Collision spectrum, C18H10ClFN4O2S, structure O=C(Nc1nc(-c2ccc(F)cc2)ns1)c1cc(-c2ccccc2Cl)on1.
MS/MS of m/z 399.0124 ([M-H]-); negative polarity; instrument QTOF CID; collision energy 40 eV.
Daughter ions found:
178.007 (100, C9H5ClNO-), 142.031 (3), 142.028 (2), 65.999 (25)
